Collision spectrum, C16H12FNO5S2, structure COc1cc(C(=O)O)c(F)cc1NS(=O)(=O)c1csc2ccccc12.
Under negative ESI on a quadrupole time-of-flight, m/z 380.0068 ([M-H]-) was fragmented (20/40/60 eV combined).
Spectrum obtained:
<pre>
[380.0069, 100],
[133.0121, 26],
[256.0243, 18],
[301.0218, 14],
[257.0310, 13],
[212.0519, 9],
[237.0256, 7],
[240.0288, 5],
[224.0521, 4],
[134.0108, 4],
[208.0226, 4],
[196.9735, 3],
[225.0257, 2],
[236.0170, 2],
[364.9845, 2]
</pre>
